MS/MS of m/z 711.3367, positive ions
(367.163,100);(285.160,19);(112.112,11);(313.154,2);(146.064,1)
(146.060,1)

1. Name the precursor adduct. [2M+Na]+
2. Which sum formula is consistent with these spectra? C19H24N2O4
3. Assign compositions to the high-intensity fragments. 367.163 C19H24N2NaO4+, 285.160 C17H21N2O2+, 112.112 C7H14N+
4. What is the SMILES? c12ccccc1NC(=O)C2CC(=O)NC1(C(=O)OC)CCCCCC1
5. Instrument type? Bruker timsTOF Pro 2
6. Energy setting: 60 eV
7. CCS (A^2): 247.7
